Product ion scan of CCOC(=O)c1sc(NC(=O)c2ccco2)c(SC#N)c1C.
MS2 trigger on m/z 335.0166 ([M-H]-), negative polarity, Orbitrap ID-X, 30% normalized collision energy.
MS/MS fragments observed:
# above 30% of base peak
240.0026 [C9H8N2O2S2-]
# 5-30%
126.9858	166.9742 [C6H3N2S2-]	261.9866 [C11H6N2O2S2-]	335.0154 [C14H11N2O4S2-]
# below 5%
152.9890	262.9945 [C11H7N2O2S2-]	271.0717	288.9736 [C12H5N2O3S2-]	306.9843 [C12H7N2O4S2-]
